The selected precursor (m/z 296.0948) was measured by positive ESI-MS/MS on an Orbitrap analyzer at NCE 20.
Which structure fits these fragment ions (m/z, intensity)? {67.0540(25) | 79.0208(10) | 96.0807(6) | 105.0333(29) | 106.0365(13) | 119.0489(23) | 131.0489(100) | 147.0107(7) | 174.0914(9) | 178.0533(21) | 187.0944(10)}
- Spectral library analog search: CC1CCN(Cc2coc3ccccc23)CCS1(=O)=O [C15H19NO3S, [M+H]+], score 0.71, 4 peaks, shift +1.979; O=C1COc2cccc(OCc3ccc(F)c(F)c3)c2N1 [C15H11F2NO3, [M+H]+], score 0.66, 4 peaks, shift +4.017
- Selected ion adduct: [M+H-H2O]+
- Assigned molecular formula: C14H19NO5S
- SMILES: O=C(O)c1ccc(CCNS(=O)(=O)CC2CCCO2)cc1
